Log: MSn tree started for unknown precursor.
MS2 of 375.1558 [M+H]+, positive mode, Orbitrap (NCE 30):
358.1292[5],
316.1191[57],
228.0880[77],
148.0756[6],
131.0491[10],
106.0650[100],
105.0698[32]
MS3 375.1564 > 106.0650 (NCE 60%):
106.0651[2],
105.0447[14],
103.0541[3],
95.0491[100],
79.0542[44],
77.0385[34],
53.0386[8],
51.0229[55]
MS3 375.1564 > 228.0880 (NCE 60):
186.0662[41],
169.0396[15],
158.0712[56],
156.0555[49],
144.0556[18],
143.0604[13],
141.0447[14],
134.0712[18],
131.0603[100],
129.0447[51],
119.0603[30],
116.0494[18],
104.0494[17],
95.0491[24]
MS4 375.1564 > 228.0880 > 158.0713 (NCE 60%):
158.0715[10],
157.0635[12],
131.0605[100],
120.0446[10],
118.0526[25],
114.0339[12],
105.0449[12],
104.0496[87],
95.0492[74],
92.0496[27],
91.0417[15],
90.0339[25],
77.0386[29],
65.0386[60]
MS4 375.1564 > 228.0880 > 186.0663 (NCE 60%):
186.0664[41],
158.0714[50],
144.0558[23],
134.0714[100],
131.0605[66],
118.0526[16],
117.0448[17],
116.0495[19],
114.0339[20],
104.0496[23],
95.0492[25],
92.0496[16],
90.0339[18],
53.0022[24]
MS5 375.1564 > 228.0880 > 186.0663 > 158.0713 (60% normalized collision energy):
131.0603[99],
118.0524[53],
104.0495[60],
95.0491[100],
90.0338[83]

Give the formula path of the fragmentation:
C20H19N6O2+ -(C13H11N5O2)-> C7H8N+
C20H19N6O2+ -(C9H9NO)-> C11H10N5O+ -(CH2N2)-> C10H8N3O+ -(CO)-> C9H8N3+
FORMULA	C20H18N6O2
SMILES	NC(=O)CC(Nc1nc2c(cnn2-c2ccccc2)c(=O)[nH]1)c1ccccc1
